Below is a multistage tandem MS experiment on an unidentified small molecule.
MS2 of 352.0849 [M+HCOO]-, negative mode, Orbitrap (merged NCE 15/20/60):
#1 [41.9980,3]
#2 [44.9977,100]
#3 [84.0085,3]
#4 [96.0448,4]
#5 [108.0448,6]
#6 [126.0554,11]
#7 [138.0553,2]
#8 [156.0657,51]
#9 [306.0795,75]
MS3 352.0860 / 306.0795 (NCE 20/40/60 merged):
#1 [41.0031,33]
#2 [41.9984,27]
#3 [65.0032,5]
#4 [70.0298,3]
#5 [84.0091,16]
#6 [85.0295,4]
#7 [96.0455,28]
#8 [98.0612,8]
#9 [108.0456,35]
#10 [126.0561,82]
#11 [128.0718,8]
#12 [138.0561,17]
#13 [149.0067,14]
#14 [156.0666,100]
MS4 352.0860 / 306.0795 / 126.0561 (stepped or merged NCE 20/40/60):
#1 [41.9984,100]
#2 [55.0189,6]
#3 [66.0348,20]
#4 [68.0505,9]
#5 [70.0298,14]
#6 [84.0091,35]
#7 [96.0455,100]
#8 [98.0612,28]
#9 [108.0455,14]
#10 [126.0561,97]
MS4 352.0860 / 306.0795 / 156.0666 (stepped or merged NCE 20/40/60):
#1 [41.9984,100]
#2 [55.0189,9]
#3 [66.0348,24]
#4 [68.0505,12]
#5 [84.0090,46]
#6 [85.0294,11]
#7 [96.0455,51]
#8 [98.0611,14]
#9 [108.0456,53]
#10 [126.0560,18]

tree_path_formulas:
C16H18NO6S-, minus CH2O2 gives C15H16NO4S-, minus C9H8O2S gives C6H8NO2-
C16H18NO6S-, minus CH2O2 gives C15H16NO4S-, minus C8H6OS gives C7H10NO3-
{"formula": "C15H17NO4S", "name": "N-{2-hydroxy-2-[5-(thiophen-2-yl)furan-2-yl]ethyl}oxolane-3-carboxamide", "smiles": "O=C(NCC(O)c1ccc(-c2cccs2)o1)C1CCOC1"}
